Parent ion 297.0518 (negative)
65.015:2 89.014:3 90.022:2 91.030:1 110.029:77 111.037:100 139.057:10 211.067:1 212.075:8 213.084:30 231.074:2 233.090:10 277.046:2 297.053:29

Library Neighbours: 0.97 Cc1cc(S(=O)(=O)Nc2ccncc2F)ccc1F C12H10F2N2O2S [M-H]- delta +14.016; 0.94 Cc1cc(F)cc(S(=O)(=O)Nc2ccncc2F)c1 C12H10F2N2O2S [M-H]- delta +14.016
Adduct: [M-H]-
Formula: C13H12F2N2O2S
Precursor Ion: C13H11F2N2O2S-
Smiles: Cc1cc(S(=O)(=O)Nc2ccncc2F)cc(C)c1F
Instrument: Bruker timsTOF Pro 2
Collision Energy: 40 eV
Ccs: 164.0
